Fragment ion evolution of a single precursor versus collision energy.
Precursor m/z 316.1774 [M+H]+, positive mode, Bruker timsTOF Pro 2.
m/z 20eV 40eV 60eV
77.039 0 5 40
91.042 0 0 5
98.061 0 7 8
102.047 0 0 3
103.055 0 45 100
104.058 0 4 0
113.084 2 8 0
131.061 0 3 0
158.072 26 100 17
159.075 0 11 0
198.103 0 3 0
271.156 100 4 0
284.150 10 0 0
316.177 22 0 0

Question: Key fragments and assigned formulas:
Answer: 284.150 C15H18N5O+; 271.156 C15H19N4O+; 158.072 C9H8N3+; 77.039 C6H5+
Question: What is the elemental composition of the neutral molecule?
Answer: C16H21N5O2
Question: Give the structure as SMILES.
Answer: COCC1(C(N)=O)CCCN1Cc1cnn(-c2ccccc2)n1
